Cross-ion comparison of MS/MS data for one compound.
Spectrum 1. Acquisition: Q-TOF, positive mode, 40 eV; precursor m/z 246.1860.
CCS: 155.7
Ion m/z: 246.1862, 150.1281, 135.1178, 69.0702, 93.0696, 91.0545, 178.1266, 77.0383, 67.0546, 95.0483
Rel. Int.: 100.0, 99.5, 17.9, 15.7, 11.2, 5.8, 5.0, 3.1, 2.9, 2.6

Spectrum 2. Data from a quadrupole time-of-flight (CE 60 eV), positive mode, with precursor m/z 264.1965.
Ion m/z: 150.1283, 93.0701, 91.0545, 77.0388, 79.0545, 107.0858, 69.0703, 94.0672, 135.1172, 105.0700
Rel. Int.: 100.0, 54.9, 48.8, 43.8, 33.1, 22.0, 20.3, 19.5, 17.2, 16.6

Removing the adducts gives 263.1893 from 246.1860 as [M+H-H2O]+, 263.1892 from 264.1965 as [M+H]+.
{"formula": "C16H25NO2", "fragments": "from the [M+H]+ precursor, 150.1283 C10H16N+; 107.0858 C8H11+; 93.0701 C7H9+; 79.0545 C6H7+; 77.0388 C6H5+", "smiles": "O=C(N1CC2CC3CC(C2)CC1C3)C1(O)CCCC1"}
